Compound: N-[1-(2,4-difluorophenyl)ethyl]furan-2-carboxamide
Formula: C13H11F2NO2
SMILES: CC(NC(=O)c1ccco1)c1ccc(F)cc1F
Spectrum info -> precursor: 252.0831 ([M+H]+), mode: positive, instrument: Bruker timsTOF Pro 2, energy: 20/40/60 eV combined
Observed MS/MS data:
+++ over 30%: [95.0134 [C5H3O2+],101.0393,112.0401 [C5H6NO2+],121.0457,141.0519 [C8H7F2+]]
++ 5 to 30%: [75.0233 [C6H3+],95.0296 [C6H4F+]]
+ up to 5%: [74.0150 [C6H2+],115.0359 [C6H5F2+]]
